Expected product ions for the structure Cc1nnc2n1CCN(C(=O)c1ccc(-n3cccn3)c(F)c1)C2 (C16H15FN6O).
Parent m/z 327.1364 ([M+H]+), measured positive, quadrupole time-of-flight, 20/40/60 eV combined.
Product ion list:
strong (>30%): 189.047 [C10H6FN2O+] 327.137 [C16H16FN6O+] 161.052 [C9H6FN2+] 134.041 [C8H5FN+]
medium (5-30%): 133.045 141.046 107.030 [C7H4F+] 135.039
weak (<5%): 108.025 [C6H3FN+] 114.034 160.044 [C9H5FN2+]
